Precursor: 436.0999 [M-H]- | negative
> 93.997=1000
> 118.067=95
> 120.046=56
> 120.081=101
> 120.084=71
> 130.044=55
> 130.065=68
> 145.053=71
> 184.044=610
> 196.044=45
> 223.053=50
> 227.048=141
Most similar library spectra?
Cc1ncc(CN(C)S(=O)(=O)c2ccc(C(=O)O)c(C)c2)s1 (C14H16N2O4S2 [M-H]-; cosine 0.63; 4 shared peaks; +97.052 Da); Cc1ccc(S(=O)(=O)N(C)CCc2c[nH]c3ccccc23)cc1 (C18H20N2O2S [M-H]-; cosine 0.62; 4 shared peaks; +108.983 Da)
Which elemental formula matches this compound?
C19H23N3O5S2
Major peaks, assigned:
227.048 C9H11N2O3S-, 184.044 C8H10NO2S-, 93.997 CH4NO2S-
Structural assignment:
CNS(=O)(=O)c1ccc(C)c(C(=O)N2CCc3c(cccc3S(=O)(=O)NC)C2)c1
Instrument:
Bruker timsTOF Pro 2
Energy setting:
60 eV
CCS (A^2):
203.6
